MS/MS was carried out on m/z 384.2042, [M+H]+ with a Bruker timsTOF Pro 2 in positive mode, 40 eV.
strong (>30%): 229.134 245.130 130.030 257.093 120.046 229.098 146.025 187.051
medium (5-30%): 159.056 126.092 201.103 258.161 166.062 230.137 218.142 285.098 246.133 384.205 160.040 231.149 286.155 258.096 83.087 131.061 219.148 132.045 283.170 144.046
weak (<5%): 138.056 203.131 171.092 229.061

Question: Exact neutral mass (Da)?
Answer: 383.1957
Question: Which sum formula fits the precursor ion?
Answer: C20H26N5O3+
Question: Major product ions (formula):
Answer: 245.130 C14H17N2O2+, 229.134 C14H17N2O+, 229.098 C13H13N2O2+, 130.030 C8H4NO+, 120.046 C7H6NO+
Question: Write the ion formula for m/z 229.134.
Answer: C14H17N2O+
Question: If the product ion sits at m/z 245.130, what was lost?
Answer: C6H9N3O
Question: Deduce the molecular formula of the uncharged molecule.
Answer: C20H25N5O3
Question: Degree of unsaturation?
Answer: 11
Question: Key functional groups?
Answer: amide, benzene ring, piperidine
Question: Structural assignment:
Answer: CC1CCN(C(=O)c2ccc(NC(=O)c3cn(C4CCOC4)nn3)cc2)CC1
Question: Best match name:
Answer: N-[4-(4-methylpiperidine-1-carbonyl)phenyl]-1-(oxolan-3-yl)-1H-1,2,3-triazole-4-carboxamide
